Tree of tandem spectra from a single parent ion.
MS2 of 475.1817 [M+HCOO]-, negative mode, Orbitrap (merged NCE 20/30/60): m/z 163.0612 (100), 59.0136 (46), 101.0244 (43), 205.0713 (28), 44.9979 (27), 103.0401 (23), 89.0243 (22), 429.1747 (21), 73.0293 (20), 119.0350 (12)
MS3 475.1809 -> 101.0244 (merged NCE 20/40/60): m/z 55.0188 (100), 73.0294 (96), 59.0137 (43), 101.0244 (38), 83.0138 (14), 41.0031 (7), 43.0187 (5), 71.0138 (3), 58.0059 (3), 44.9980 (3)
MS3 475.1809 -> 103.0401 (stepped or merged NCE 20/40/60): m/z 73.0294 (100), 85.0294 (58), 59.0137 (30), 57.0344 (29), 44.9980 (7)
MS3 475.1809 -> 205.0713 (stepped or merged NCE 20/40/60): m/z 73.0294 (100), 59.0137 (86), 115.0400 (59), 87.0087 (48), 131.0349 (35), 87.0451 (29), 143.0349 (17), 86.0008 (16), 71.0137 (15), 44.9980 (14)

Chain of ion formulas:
C21H31O12- -(C17H26O9)-> C4H5O3-
C21H31O12- -(C17H24O9)-> C4H7O3-
C21H31O12- -(C13H18O6)-> C8H13O6-
1. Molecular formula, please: C20H30O10
2. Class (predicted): Organic oxygen compounds > Organooxygen compounds > Carbohydrates and carbohydrate conjugates
3. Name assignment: 2-Phenylethyl D-rutinoside
4. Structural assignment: CC1OC(OCC2OC(OCCc3ccccc3)C(O)C(O)C2O)C(O)C(O)C1O
